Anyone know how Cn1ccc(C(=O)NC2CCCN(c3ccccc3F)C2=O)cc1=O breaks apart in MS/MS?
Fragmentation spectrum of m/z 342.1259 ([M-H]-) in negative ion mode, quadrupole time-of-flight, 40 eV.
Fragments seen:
mz,intensity,formula
78.034,3,C5H4N-
80.051,32,
108.046,100,C6H6NO-
108.049,14,
110.042,61,C6H5FN-
116.049,7,C8H6N-
116.052,6,
118.028,11,
118.030,10,C7H4NO-
118.033,13,
143.062,4,C9H7N2-
161.035,4,C8H5N2O2-
294.091,5,C16H12N3O3-
314.131,4,C17H17FN3O2-
342.124,3,C18H17FN3O3-
CCS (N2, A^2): 186.7
